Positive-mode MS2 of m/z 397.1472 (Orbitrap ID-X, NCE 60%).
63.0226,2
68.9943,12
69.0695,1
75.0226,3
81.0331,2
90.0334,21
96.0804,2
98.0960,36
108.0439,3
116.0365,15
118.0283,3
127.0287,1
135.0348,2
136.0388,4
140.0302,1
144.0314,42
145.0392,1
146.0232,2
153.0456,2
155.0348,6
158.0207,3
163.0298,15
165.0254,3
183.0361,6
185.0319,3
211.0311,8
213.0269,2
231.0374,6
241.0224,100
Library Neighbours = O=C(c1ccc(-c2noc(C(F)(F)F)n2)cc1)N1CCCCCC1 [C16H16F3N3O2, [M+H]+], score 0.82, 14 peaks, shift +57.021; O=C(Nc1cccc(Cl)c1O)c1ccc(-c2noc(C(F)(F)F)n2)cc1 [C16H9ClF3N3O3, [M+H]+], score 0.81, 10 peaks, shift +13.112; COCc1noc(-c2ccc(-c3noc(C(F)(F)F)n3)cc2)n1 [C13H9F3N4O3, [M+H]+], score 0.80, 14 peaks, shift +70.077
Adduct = [M+H]+
Candidate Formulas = C15H20N6O7 (+1.5 ppm), C16H19ClF2N8 (+2.5 ppm), C18H19F3N4O3 (-2.5 ppm), C20H22F2O6 (+3.7 ppm); 79 CHNOPSFCl formulas within 5 ppm
Formula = C18H19F3N4O3
Fragments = 241.0224 C10H4F3N2O2+, 144.0314 C8H4N2O+, 136.0388 C7H6NO2+, 118.0283 C7H4NO+, 116.0365 C7H4N2+, 98.0960 C6H12N+, 90.0334 C6H4N+, 68.9943 CF3+
Smiles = CC(=O)NCC1CCN(C(=O)c2ccc(-c3noc(C(F)(F)F)n3)cc2)CC1
